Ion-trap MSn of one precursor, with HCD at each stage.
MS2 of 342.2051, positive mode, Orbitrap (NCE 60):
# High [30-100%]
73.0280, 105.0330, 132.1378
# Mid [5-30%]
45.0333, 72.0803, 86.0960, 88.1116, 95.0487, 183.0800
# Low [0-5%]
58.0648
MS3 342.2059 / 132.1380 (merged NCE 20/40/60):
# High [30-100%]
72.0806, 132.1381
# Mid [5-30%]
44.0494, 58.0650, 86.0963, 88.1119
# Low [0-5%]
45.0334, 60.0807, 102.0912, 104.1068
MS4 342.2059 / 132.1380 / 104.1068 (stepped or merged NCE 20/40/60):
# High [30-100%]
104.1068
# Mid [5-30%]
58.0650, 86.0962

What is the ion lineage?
C21H28NO3+, minus C14H10O2 gives C7H18NO+, minus C2H4 gives C5H14NO+
Identify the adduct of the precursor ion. [M]+
Neutral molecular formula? C21H28NO3+
Proper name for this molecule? Methylbenactyzium
Annotated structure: CC[N+](C)(CC)CCOC(=O)C(O)(c1ccccc1)c1ccccc1
